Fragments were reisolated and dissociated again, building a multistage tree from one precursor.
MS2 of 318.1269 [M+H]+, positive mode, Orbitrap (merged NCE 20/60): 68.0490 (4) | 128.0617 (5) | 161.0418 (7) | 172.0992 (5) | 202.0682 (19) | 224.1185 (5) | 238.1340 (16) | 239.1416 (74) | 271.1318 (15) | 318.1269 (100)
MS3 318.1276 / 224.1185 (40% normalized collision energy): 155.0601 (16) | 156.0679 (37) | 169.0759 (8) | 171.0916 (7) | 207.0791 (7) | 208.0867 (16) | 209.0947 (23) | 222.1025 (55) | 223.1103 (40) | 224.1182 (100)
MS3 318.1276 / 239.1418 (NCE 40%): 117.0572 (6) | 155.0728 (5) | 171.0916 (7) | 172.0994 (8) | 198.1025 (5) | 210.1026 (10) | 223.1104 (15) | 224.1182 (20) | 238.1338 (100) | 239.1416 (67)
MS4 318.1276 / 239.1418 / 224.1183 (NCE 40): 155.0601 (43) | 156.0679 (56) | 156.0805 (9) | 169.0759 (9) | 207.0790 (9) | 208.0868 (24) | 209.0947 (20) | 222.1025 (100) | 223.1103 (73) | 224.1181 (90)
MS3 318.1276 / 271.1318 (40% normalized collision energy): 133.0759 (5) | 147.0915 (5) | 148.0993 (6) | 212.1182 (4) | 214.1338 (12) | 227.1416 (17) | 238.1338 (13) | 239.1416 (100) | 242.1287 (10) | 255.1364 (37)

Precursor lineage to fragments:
C16H20N3O2S+, minus C2H6O2S gives C14H14N3+
C16H20N3O2S+, minus CH3O2S gives C15H17N3+, minus CH3 gives C14H14N3+
C16H20N3O2S+, minus CH3S gives C15H17N3O2+
formula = C16H19N3O2S
smiles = CCc1cc(Nc2ccc(S(C)(=O)=O)cc2)nc(C2CC2)n1
